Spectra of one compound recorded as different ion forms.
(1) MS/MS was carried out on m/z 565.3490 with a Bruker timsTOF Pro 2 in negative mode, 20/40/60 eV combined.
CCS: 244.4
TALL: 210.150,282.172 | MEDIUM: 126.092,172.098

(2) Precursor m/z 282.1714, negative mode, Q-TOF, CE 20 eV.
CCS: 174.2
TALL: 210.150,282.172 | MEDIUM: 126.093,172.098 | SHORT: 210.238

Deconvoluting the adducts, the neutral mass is 283.1781 from 565.3490 as [2M-H]-; 283.1787 from 282.1714 as [M-H]-.
Question: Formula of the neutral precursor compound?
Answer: C15H25NO4
Question: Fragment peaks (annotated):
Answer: from the [2M-H]- precursor, 282.172 C15H24NO4-, 210.150 C12H20NO2-, 172.098 C8H14NO3-, 126.092 C7H12NO-
Question: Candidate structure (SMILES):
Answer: O=C(O)CCN(CC1CCCO1)C(=O)C1CCCCC1
